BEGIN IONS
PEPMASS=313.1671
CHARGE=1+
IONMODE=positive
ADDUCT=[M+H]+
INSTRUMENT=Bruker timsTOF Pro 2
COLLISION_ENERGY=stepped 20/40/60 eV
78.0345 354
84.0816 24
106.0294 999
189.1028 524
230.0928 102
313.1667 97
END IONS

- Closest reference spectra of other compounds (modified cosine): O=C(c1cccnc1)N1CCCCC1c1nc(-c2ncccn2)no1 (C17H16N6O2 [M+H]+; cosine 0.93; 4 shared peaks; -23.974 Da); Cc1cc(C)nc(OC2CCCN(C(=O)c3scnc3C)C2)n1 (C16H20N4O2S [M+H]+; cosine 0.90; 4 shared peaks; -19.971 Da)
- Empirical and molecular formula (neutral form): C17H20N4O2
- How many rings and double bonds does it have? 10
- Please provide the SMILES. O=C(c1cccnc1)N1CCCCC1c1nnc(C2CCC2)o1
- Record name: 3-[2-(5-cyclobutyl-1,3,4-oxadiazol-2-yl)piperidine-1-carbonyl]pyridine
